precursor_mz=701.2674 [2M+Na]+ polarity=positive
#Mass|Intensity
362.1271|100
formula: C19H18FN3O2
instrument: Bruker timsTOF Pro 2
collision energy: 60 eV
ccs: 257.9
